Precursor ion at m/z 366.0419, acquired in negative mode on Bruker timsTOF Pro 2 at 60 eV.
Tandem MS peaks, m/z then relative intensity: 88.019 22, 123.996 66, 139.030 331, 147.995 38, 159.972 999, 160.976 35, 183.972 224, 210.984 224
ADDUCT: [M-H]-
NEUTRAL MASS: 367.0490
FORMULA: C16H15Cl2N3O3
GROUPS: carboxylic acid, amide, benzene ring, pyrrolidine, pyrazole, aryl chloride
SMILES: CC1(C(=O)O)CCN(C(=O)c2ccn(-c3ccc(Cl)c(Cl)c3)n2)C1
